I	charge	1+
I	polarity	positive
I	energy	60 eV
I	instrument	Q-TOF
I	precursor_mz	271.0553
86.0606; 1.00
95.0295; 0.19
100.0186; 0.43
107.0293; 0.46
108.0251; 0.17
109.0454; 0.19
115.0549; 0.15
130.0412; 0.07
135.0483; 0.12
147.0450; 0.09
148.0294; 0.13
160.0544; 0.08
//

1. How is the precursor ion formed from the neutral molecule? [M+H]+
2. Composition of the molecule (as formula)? C11H11FN2O3S
3. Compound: 2-fluoro-6-(morpholine-4-sulfonyl)benzonitrile
4. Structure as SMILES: N#Cc1c(F)cccc1S(=O)(=O)N1CCOCC1
